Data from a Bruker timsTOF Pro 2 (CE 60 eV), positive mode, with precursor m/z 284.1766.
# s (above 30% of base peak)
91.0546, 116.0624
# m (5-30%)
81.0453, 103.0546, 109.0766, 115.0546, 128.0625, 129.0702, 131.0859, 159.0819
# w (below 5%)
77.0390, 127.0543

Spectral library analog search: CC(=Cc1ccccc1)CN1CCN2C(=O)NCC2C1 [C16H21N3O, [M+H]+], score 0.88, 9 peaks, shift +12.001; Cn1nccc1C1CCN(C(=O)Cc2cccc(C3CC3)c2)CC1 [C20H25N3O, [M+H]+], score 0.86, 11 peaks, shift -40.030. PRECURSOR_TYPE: [M+H]+. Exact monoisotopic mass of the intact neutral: 283.1685. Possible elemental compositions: C17H21N3O (+3.0 ppm), C16H26ClNO (-3.4 ppm), C7H19F2N9O (+4.5 ppm); 14 CHNOPSFCl formulas within 10 ppm. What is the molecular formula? C17H21N3O. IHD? 9. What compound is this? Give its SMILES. CCn1ccnc1CNC(=O)c1ccc2c(c1)CCCC2. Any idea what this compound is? N-[(1-ethyl-1H-imidazol-2-yl)methyl]-5,6,7,8-tetrahydronaphthalene-2-carboxamide.
